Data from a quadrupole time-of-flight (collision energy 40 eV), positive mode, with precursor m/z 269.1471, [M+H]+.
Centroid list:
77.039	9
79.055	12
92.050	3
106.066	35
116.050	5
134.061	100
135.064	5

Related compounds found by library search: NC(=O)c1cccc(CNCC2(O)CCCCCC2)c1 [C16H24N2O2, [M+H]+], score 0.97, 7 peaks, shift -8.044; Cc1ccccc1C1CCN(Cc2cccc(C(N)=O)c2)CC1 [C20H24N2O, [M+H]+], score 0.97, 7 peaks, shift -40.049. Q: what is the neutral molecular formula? C14H18F2N2O. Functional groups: amide; secondary amine; benzene ring. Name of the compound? 3-({[1-(3,3-difluorocyclobutyl)ethyl]amino}methyl)benzamide. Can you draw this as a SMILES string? CC(NCc1cccc(C(N)=O)c1)C1CC(F)(F)C1.
